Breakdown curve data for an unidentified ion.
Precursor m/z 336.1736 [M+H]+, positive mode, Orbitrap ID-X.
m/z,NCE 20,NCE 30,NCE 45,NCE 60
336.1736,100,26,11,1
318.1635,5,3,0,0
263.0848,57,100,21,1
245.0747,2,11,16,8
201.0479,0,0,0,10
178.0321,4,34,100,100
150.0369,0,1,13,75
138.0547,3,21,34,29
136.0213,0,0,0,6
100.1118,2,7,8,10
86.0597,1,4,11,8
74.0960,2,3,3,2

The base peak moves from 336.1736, C17H26N3O2S+, at the lowest energy to 178.0321, C9H8NOS+, at the highest.
Which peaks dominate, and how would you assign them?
263.0848 C13H15N2O2S+, 245.0747 C13H13N2OS+, 201.0479 C11H9N2S+, 178.0321 C9H8NOS+, 150.0369 C8H8NS+, 138.0547 C7H8NO2+, 86.0597 C4H8NO+
Formula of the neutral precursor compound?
C17H25N3O2S
Inferred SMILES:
CCN(CC)CCNC(=O)CC1CSc2ccccc2NC1=O
